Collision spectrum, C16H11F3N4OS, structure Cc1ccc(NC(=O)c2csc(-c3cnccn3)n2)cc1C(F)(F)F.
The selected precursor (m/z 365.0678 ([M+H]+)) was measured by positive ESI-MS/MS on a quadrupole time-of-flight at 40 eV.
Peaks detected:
> 30 %:
190.007
5–30 %:
162.013 192.005 347.058
≤ 5 %:
79.029 135.002
Ion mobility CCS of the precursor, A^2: 182.5
